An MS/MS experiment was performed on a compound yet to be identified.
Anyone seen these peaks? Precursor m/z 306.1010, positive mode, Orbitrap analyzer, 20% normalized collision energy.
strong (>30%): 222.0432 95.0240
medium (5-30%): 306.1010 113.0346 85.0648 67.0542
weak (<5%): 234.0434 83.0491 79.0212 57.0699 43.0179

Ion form [M+H]+; neutral M computed as 306.1010 - 1.0073 = 305.0937.
Mass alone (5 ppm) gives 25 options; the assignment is C15H16ClN3O2, error +2.0 ppm, RDBE 9.
Explained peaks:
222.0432 C10H9ClN3O+, loss of C5H8O
95.0240 C4H3N2O+, loss of C11H14ClNO
85.0648 C5H9O+, loss of C10H8ClN3O
67.0542 C5H7+, loss of C10H10ClN3O2
57.0699 C4H9+, loss of C11H8ClN3O2; butyl cation
Fragmentation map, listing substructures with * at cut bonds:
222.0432 *n1nccc1C(=O)Nc1cccc(Cl)c1
95.0240 *C(=O)c1ccnn1*
85.0648 *C1CCOCC1
The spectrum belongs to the C15H16ClN3O2 compound c1cnn(C2CCOCC2)c1C(=O)Nc1cccc(Cl)c1.
